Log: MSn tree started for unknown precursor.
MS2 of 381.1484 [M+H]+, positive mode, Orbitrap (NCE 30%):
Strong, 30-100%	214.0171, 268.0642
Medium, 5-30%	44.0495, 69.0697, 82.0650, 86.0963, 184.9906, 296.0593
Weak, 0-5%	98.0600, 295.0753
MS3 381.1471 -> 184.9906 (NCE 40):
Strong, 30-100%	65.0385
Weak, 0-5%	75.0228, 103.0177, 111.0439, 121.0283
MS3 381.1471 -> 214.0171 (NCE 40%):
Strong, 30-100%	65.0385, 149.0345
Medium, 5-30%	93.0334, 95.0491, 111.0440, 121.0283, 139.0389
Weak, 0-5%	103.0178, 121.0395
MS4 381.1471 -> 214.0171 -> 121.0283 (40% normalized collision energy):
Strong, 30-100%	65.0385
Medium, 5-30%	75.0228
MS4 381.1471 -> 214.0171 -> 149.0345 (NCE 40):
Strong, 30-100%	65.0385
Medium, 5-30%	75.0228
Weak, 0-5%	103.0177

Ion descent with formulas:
C18H25N2O5S+ -(C11H20N2O)-> C7H5O4S+
C18H25N2O5S+ -(C10H17NO)-> C8H8NO4S+ -(CH3NO2S)-> C7H5O2+
{"formula": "C18H24N2O5S", "smiles": "C=CCC(C)NC(=O)C1CCN(S(=O)(=O)c2ccc(C(=O)O)cc2)CC1"}
